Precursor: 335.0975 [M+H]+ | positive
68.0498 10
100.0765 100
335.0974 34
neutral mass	334.0896
formula	C14H17ClF2N2O3
fragments	100.0765 C5H10NO+; 68.0498 C4H6N+
smiles	COC1CNC(C(=O)NCc2cc(Cl)ccc2OC(F)F)C1
instrument	Bruker timsTOF Pro 2
collision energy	20 eV
ccs	173.3
